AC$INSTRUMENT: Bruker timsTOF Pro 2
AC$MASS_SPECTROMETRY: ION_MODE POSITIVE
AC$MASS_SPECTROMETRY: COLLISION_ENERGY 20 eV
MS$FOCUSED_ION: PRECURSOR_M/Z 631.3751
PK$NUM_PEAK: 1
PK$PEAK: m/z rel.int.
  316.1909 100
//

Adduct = [2M+H]+
Formula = C19H25NO3
